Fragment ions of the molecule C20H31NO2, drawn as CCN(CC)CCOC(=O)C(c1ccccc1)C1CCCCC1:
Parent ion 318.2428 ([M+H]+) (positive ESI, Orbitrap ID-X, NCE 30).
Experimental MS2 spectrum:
mzs = { 72.0808, 81.0699, 91.0543, 95.0856, 100.1121, 105.0699, 117.0700, 118.1227, 163.0755, 173.1328, 245.1539, 318.2431 };
intensities = { 3, 7, 50, 16, 100, 30, 3, 7, 36, 46, 44, 19 };
